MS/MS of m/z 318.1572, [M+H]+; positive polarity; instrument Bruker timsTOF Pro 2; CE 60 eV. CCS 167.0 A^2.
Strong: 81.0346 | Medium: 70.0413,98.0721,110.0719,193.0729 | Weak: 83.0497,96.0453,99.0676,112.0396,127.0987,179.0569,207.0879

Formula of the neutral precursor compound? C15H19N5O3. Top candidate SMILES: CCn1cnnc1CNC(=O)C1CC(=O)N(Cc2ccco2)C1. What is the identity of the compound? N-[(4-ethyl-4H-1,2,4-triazol-3-yl)methyl]-1-[(furan-2-yl)methyl]-5-oxopyrrolidine-3-carboxamide.
